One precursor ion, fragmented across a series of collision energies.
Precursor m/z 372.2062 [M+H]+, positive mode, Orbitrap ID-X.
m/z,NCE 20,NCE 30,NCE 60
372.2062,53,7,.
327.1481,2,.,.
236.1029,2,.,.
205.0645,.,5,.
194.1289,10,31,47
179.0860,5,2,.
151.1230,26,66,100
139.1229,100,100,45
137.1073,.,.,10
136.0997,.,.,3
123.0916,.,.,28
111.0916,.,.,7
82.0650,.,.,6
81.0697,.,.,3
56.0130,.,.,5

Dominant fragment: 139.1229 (C8H15N2+) at low energy, 151.1230 (C9H15N2+) at high energy.
FORMULA: C16H29N5O3S
SMILES: CCc1nn(C)c(CC)c1CNC(=O)N1CCC(CS(N)(=O)=O)CC1
